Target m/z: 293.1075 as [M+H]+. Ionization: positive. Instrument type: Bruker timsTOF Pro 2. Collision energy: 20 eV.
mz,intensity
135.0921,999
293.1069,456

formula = C13H16N4O2S
precursor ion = C13H17N4O2S+
fragments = 135.0921 C8H11N2+
smiles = O=S(=O)(NCc1cn2c(n1)CCCC2)c1cccnc1
